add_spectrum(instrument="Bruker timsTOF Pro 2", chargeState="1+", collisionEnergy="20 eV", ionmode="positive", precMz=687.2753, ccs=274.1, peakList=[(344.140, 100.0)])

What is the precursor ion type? [2M+H]+. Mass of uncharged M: 343.1332. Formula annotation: C18H18FN3O3. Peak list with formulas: 344.140 C18H19FN3O3+.
